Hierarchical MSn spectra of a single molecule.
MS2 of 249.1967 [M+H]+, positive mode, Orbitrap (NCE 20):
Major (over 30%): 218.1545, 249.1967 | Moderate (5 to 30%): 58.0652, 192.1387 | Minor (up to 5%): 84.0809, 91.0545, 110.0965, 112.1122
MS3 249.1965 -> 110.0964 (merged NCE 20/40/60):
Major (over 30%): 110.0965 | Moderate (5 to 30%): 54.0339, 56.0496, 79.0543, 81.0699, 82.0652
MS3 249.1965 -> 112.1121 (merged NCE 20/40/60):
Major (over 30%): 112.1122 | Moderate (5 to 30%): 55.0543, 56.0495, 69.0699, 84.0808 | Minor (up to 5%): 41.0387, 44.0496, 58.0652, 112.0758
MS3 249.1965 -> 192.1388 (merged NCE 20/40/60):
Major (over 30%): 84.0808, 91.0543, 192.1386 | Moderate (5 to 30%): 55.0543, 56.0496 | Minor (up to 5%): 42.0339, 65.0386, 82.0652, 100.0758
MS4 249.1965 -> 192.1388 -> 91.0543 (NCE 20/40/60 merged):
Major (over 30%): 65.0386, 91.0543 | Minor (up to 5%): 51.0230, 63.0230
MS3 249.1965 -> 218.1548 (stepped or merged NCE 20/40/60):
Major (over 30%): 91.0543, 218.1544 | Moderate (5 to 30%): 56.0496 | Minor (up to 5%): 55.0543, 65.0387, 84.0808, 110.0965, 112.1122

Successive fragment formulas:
C15H25N2O+ -(C8H13NO)-> C7H12N+
C15H25N2O+ -(C8H11NO)-> C7H14N+
C15H25N2O+ -(C3H7N)-> C12H18NO+ -(C5H11NO)-> C7H7+
C15H25N2O+ -(CH5N)-> C14H20NO+
- What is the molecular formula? C15H24N2O
- Candidate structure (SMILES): CNCCN1CCC(OCc2ccccc2)CC1
